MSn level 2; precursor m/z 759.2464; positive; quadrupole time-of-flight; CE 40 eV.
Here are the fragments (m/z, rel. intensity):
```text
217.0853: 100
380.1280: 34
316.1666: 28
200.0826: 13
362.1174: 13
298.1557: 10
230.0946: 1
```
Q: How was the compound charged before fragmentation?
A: [2M+H]+
Q: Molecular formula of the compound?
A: C17H21N3O5S
Q: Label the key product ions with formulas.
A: 200.0826 C11H10N3O+
Q: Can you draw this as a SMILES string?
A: Cn1cc(C(=O)O)c(-c2ccc(NS(=O)(=O)CC3CCCCO3)cc2)n1
Q: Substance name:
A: 1-methyl-3-{4-[(oxan-2-yl)methanesulfonamido]phenyl}-1H-pyrazole-4-carboxylic acid
